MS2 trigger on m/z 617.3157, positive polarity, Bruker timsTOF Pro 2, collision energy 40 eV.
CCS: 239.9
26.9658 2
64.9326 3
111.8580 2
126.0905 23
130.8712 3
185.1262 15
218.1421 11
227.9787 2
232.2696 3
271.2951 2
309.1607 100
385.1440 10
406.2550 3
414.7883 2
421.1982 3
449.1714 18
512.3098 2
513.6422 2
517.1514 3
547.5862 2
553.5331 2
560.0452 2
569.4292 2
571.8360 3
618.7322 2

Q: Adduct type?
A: [2M+H]+
Q: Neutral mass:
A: 308.1536
Q: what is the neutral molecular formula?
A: C16H21FN2O3
Q: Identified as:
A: N-(1-acetylpiperidin-4-yl)-3-(4-fluorophenoxy)propanamide
Q: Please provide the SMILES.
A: CC(=O)N1CCC(NC(=O)CCOc2ccc(F)cc2)CC1
